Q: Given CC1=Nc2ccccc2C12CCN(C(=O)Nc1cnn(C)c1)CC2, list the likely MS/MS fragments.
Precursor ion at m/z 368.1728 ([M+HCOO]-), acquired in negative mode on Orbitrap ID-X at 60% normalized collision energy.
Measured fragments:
| m/z | rel. int. |
|---|---|
| 44.9977 | 100 |
| 95.0248 | 3 |
| 96.0564 | 11 |
| 107.0123 | 5 |
| 130.0658 | 2 |
| 199.1242 | 21 |
